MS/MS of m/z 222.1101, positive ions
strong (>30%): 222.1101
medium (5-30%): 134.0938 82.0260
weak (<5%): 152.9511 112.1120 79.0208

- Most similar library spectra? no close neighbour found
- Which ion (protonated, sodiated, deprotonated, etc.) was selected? [M+Na]+
- Top-ranked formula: C10H17NO3
- What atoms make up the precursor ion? C10H17NNaO3+
- Interpreted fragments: 134.0938 C7H13NNa+, 82.0260 C2H5NNaO+
- Structural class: Organic acids and derivatives / Carboxylic acids and derivatives
- What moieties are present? carboxylic acid, amide
- State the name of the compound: 1-acetamido-4-methylcyclohexane-1-carboxylic acid
- Annotation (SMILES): CC(=O)NC1(C(=O)O)CCC(C)CC1
- Instrument: Orbitrap ID-X
- Which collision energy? merged NCE 20/30/60
